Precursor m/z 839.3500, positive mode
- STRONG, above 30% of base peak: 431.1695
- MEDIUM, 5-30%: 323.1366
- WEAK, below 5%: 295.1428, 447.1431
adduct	[2M+Na]+
neutral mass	408.1798
formula	C22H24N4O4
name	N-[(1-{3-[3-(furan-3-yl)-1,2,4-oxadiazol-5-yl]propanoyl}piperidin-3-yl)methyl]benzamide
smiles	O=C(NCC1CCCN(C(=O)CCc2nc(-c3ccoc3)no2)C1)c1ccccc1
instrument	Bruker timsTOF Pro 2
collision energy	20/40/60 eV combined
ccs	270.9
